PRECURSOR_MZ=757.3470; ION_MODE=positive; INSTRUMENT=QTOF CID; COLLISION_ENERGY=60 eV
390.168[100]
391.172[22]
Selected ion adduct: [2M+Na]+
Molecular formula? C22H25NO4
